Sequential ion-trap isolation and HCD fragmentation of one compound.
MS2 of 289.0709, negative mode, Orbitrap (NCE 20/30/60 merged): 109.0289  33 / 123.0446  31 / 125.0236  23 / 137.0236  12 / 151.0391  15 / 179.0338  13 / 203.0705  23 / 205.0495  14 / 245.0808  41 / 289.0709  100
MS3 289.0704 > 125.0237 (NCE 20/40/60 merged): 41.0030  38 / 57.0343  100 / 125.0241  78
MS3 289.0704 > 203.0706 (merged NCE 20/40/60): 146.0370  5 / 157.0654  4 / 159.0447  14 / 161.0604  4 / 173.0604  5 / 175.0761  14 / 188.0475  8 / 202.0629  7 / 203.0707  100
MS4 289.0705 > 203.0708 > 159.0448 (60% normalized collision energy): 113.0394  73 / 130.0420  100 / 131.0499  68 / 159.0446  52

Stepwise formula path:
C15H13O6- -(C9H8O3)-> C6H5O3-
C15H13O6- -(C3H2O3)-> C12H11O3- -(C2H4O)-> C10H7O2-
ADDUCT: [M-H]-
FORMULA: C15H14O6
NP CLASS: Shikimates and Phenylpropanoids / Flavonoids / Flavan-3-ols
SMILES: c12c(O)cc(O)cc1OC(c1ccc(O)c(O)c1)C(O)C2
